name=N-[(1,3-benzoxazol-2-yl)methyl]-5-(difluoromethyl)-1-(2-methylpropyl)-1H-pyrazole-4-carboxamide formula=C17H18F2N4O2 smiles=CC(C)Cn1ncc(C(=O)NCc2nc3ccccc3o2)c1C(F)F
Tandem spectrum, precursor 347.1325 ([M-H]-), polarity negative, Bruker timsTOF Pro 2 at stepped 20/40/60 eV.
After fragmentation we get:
Product m/z  rel_int  annotation
347.1320  82  C17H17F2N4O2-
307.1202  47  C17H15N4O2-
264.0655  22
263.0576  14  C14H7N4O2-
173.0891  13  C8H11F2N2-
173.0352  16  C9H5N2O2-
153.0833  3  C8H10FN2-
133.0768  3  C8H9N2-
132.0452  14  C8H6NO-
118.0295  100  C7H4NO-
117.0258  4  C4H3F2N2-
90.0341  11  C6H4N-
Collision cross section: 198.8
